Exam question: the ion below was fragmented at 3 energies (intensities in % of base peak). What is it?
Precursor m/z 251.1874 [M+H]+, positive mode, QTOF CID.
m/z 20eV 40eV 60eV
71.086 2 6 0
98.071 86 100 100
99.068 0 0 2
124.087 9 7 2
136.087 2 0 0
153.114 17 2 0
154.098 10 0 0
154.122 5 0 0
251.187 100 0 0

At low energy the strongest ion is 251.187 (C13H23N4O+), but at high energy 98.071 (C4H8N3+) outgrows it.
{"fragments": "153.114 C7H13N4+, 98.071 C4H8N3+", "formula": "C13H22N4O", "smiles": "CCC(C)CC(=O)N1CC(n2nc(C)nc2C)C1"}
